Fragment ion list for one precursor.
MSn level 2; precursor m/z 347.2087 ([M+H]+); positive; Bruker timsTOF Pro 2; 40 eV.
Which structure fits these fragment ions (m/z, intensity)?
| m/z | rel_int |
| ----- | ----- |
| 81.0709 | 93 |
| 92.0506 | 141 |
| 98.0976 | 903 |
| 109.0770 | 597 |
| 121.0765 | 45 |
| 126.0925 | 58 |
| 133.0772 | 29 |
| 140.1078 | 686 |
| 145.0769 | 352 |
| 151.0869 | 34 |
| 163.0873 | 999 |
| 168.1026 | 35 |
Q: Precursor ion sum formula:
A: C18H27N4O3+
Q: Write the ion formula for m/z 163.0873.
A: C9H11N2O+
Q: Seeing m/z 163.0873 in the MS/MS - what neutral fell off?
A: C9H16N2O2
Q: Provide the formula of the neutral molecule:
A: C18H26N4O3
Q: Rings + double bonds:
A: 8
Q: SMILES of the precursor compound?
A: CC(=O)NC(C(=O)NCCC(=O)Nc1cccc(C)n1)C1CCCC1
